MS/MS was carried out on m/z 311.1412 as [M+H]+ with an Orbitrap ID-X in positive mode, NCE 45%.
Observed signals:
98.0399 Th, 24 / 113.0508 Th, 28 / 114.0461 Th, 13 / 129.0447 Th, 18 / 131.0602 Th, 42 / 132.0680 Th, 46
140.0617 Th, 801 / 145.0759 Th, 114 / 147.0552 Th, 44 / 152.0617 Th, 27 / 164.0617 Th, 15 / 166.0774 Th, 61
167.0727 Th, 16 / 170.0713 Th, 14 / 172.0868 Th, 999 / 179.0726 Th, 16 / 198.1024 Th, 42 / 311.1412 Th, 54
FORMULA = C16H15FN6
SMILES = Fc1cnc(N2CCN(c3cnc4ccccc4n3)CC2)nc1
